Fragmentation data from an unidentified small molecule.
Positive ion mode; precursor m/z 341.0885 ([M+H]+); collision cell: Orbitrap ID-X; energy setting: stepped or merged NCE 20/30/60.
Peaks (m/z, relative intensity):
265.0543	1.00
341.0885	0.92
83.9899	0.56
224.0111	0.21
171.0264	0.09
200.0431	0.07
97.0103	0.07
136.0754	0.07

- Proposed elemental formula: C17H16N4S2
- Which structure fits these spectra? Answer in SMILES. CCCSCc1nnc2sc(-c3ccc4ccccc4c3)nn12
